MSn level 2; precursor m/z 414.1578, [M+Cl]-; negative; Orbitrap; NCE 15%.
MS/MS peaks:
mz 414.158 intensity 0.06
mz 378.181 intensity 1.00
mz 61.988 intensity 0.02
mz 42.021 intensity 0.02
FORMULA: C22H25N3O3
FRAGMENTS: 378.181 C22H24N3O3-
NEUTRAL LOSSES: ClH (hydrogen chloride) to 378.181
GROUPS: amide; methoxy; benzene ring; indole
SMILES: c1cc(CNC(=O)C(NC(=O)c2cc3ccccc3[nH]2)C(C)C)ccc1OC
NAME: EiM08-08769
